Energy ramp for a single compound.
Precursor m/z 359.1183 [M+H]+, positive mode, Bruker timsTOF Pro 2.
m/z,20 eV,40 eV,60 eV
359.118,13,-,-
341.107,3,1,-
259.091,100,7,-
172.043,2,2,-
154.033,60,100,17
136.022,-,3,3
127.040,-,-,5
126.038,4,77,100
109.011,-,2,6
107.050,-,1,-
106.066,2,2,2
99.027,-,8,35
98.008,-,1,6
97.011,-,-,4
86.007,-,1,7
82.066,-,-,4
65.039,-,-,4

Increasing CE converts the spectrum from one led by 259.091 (C14H15N2OS+) to one led by 126.038 (C6H8NS+).
Molecular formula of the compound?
C17H18N4O3S
Best-matching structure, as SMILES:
CC(C)c1scnc1C(=O)Nc1ccc(CN2C(=O)CNC2=O)cc1
What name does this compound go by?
N-{4-[(2,5-dioxoimidazolidin-1-yl)methyl]phenyl}-5-(propan-2-yl)-1,3-thiazole-4-carboxamide
